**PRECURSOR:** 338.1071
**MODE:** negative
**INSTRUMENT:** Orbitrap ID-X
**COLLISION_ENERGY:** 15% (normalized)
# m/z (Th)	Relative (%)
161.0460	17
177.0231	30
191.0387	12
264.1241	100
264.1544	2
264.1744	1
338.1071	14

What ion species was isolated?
[M-H]-
Candidate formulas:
C13H23Cl2F4N (0.0 ppm), C8H21Cl2F2N7O (-2.6 ppm), C17H17N5OS (-3.0 ppm); 33 CHNOPSFCl formulas within 5 ppm
Which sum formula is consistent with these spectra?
C17H17N5OS
Structure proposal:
Cc1ccc(C)c(NC(=O)CSc2ncnc3nc(C)ncc23)c1
